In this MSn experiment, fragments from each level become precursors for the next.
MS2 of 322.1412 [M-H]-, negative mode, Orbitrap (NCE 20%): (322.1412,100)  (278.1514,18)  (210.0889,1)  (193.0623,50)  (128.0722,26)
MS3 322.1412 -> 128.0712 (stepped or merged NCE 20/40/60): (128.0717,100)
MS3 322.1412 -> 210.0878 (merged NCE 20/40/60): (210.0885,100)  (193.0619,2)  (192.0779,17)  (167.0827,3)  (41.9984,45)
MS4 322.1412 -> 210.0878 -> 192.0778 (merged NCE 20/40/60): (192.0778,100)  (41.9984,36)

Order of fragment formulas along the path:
C15H20N3O5- -(C9H10N2O3)-> C6H10NO2-
C15H20N3O5- -(C6H8O2)-> C9H12N3O3- -(H2O)-> C9H10N3O2-
formula	C15H21N3O5
smiles	CC1(C(=O)O)CCN(C(=O)C2CCC3(CC2)NC(=O)NC3=O)C1
